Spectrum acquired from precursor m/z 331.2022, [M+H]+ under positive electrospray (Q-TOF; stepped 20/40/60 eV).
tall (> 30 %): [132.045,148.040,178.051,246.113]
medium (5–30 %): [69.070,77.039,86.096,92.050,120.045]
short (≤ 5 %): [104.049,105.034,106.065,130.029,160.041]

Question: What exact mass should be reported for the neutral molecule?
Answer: 330.1943
Question: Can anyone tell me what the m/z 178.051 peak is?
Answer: C9H8NO3+
Question: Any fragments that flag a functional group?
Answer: 105.034 = benzoyl; 77.039 = phenyl
Question: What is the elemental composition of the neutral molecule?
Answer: C19H26N2O3
Question: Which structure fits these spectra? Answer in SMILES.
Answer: C1CCC(NC(=O)c2ccccc2NC(=O)COC2CCCC2)C1
